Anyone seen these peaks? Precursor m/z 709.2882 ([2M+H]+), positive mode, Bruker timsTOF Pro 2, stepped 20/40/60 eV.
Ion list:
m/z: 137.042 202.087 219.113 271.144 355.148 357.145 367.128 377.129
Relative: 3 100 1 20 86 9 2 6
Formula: C20H22N2O2S
Smiles: O=C1CCCN1Cc1ccc(C(=O)N2CCCC2c2cccs2)cc1
